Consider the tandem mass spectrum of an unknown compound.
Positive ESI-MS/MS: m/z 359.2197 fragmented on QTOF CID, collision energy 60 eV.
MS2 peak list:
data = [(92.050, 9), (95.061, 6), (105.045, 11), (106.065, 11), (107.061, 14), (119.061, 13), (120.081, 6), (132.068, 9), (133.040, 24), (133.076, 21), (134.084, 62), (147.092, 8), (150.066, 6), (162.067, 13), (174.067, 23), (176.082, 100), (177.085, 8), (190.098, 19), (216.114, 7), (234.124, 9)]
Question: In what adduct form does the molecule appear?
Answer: [M+H]+
Question: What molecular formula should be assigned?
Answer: C18H26N6O2
Question: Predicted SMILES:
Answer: CC1CN(c2ccc(CNC(=O)N(C)Cc3cnn(C)c3)cn2)CCO1
